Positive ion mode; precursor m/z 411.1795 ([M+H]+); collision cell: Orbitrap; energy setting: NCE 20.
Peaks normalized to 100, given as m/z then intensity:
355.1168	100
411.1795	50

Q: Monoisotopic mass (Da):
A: 410.1729
Q: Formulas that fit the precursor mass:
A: C10H29ClFN8O4P (+0.1 ppm), C12H26F4N6O3S (-0.2 ppm), C17H29ClF2N4OS (+0.9 ppm), C24H26O6 (-1.7 ppm), C15H28FN4O6P (-2.0 ppm); 69 CHNOPSFCl formulas within 5 ppm
Q: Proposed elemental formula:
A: C24H26O6
Q: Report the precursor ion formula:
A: C24H27O6+
Q: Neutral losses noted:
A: C4H8 (butene) to 355.1168
Q: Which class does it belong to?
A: Organoheterocyclic compounds > Benzopyrans
Q: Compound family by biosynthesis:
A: Shikimates and Phenylpropanoids; Xanthones; Plant xanthones
Q: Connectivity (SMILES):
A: COc1c(O)cc2oc3cc(O)c4c(c3c(=O)c2c1CC=C(C)C)OC(C)(C)CC4
Q: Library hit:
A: 1-Isomangostin
